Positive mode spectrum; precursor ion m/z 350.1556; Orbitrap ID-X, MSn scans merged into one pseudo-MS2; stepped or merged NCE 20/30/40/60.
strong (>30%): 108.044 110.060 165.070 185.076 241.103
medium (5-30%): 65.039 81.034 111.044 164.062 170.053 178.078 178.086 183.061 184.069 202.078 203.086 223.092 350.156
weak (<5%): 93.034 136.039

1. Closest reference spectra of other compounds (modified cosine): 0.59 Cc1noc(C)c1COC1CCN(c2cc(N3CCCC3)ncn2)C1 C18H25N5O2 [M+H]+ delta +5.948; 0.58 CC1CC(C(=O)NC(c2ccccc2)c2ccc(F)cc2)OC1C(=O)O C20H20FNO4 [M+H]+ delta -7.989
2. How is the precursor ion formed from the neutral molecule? [M+H]+
3. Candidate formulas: C11H25F2N3O5S (+0.1 ppm), C9H19F4N7O3 (-0.6 ppm), C22H20FNO2 (+1.5 ppm), C22H23NOS (-4.9 ppm), C12H26F2NO6P (+5.0 ppm); 31 CHNOPSFCl formulas within 5 ppm
4. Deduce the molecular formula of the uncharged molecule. C22H20FNO2
5. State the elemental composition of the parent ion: C22H21FNO2+
6. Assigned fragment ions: 241.103 C16H14FO+; 185.076 C13H10F+; 165.070 C13H9+; 110.060 C6H8NO+; 108.044 C6H6NO+
7. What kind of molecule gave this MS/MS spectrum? Benzene and substituted derivatives / Biphenyls and derivatives
8. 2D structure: N(C(=O)CCCc1ccc(-c2ccccc2F)cc1)c1ccc(O)cc1
9. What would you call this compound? CMPD1
